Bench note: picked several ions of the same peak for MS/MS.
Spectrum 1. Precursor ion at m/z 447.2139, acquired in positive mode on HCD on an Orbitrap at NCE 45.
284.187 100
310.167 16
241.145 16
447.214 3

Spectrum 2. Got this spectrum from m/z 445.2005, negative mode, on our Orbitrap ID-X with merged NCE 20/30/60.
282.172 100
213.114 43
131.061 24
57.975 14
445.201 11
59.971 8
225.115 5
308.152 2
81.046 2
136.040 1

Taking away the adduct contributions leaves 446.2066 from 447.2139 as [M+H]+; 446.2078 from 445.2005 as [M-H]-.
1. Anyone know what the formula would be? C24H26N6O3
2. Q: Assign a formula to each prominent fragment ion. from the [M-H]- precursor, 282.172 C16H20N5-, 225.115 C13H13N4-, 213.114 C12H13N4-, 131.061 C8H7N2-
3. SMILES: C1Oc2ccc(NC(=O)N3CCN(c4cc(C)nc(Nc5ccc(C)cc5)n4)CC3)cc2O1
4. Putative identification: N-(2H-1,3-BENZODIOXOL-5-YL)-4-{6-METHYL-2-[(4-METHYLPHENYL)AMINO]PYRIMIDIN-4-YL}PIPERAZINE-1-CARBOXAMIDE
